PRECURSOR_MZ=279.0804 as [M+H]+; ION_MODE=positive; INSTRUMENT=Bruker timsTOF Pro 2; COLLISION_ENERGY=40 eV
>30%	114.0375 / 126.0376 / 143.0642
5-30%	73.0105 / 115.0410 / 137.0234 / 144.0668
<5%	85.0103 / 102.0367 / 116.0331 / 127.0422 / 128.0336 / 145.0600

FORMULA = C13H14N2O3S
FRAGMENTS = 143.0642 C6H11N2S+; 137.0234 C7H5O3+; 126.0376 C6H8NS+; 114.0375 C5H8NS+
SMILES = Cc1nc(C)c(CNC(=O)c2c(O)cccc2O)s1
NAME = N-[(2,4-dimethyl-1,3-thiazol-5-yl)methyl]-2,6-dihydroxybenzamide
